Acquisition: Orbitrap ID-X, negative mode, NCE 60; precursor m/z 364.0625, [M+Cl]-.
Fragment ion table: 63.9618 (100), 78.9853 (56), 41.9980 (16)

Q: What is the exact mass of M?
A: 329.0933
Q: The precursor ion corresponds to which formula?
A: C14H19ClNO6S-
Q: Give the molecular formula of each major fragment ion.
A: 78.9853 CH3O2S-, 63.9618 O2S-, 41.9980 CNO-
Q: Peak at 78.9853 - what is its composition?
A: CH3O2S-
Q: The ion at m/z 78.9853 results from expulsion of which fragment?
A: C13H16ClNO4
Q: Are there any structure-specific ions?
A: 41.9980 = cyanate
Q: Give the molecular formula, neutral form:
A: C14H19NO6S
Q: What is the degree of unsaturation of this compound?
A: 6
Q: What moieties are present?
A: amide; sulfone; methoxy; benzene ring
Q: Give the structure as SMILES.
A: COc1cc(C(=O)NC2CCS(=O)(=O)C2)cc(OC)c1OC
